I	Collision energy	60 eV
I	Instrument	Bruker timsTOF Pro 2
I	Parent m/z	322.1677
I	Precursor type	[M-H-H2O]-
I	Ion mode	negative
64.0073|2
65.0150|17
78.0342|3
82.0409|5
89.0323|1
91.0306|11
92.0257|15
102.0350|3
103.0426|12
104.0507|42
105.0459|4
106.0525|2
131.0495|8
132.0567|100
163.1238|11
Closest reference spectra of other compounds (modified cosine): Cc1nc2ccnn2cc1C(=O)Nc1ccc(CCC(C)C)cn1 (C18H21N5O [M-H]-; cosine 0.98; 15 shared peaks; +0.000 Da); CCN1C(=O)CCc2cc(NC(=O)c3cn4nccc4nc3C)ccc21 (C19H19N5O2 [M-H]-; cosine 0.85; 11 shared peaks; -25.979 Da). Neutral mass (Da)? 341.1852. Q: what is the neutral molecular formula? C18H23N5O2. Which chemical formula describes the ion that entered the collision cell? C18H20N5O-. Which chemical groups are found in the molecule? amide, pyridine, pyrrolidine, pyrazole. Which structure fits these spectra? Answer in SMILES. O=C(Nc1cnn(CC2CCCO2)c1)c1cccnc1N1CCCC1.
